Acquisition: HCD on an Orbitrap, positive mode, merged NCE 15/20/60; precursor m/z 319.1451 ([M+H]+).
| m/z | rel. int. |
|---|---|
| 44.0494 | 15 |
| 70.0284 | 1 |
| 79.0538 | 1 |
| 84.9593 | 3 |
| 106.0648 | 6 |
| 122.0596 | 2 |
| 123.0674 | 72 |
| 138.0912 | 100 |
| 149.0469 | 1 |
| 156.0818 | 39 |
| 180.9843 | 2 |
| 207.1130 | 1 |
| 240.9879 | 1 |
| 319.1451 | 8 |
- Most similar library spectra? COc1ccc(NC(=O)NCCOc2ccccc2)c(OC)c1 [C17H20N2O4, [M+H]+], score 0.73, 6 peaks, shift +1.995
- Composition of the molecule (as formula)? C17H19FN2O3
- Assign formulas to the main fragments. 156.0818 C8H11FNO+, 138.0912 C8H12NO+, 123.0674 C7H9NO+
- Substructure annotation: methoxy, urea, benzene ring, aryl fluoride
- Structure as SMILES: c1cc(OCCNC(=O)Nc2cc(C)ccc2OC)ccc1F
